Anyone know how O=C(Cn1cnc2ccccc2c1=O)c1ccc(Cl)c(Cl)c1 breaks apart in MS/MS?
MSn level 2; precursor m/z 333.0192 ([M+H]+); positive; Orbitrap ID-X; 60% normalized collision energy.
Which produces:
strong (>30%): 158.9761 [C7H5Cl2+] 132.0442
medium (5-30%): 147.0551 [C8H7N2O+] 172.9554 [C7H3Cl2O+]
weak (<5%): 160.0629 [C9H8N2O+] 122.9994 [C7H4Cl+] 130.0285 [C8H4NO+] 120.0441 104.0492 92.0492 167.0132
